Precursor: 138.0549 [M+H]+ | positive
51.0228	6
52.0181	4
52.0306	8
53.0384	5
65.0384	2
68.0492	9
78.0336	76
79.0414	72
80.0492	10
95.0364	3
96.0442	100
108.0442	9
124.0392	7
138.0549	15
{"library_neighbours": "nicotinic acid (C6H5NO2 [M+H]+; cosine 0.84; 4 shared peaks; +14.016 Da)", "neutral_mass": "137.0477", "formula": "C7H7NO2", "fragments": "96.0442 C5H6NO+, 79.0414 C5H5N+, 78.0336 C5H4N+", "class": "Pyridinecarboxylic acids and derivatives", "np_class": "Alkaloids > Nicotinic acid alkaloids > Pyridine alkaloids", "smiles": "COC(=O)c1cccnc1", "name": "Methyl nicotinate", "instrument": "Orbitrap ID-X", "collision_energy": "60% (normalized)"}
